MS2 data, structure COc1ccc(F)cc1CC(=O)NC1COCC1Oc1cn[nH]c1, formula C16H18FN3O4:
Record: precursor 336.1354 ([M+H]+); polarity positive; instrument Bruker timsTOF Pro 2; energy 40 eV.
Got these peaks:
short:
83.029 97.040 107.060 123.056 126.067 135.055 137.051 141.066 143.082 153.066
medium:
85.040 86.060 111.060 170.093 236.109
tall:
109.045 139.056
Collision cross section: 172.8
